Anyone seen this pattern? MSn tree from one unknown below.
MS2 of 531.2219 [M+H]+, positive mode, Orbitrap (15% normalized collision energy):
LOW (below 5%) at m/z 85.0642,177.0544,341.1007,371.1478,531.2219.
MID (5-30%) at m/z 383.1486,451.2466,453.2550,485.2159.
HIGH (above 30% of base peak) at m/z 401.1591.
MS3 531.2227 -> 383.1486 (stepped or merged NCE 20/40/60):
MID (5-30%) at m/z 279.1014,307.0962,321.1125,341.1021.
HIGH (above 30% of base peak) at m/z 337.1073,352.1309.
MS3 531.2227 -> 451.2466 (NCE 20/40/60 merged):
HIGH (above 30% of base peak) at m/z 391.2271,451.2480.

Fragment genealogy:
C28H35O10+ -(C6H12O4)-> C22H23O6+
{"formula": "C28H34O10", "class": "Phenylpropanoids and polyketides / Tannins", "smiles": "COc1cc2c(c(OC)c1OC)-c1c3cc4c(c1OCC(C)C(C)(O)C(=O)OC2C(C)(O)C(C)C3)OCO4", "name": "Gomisin D", "main_genus": "Schisandra"}
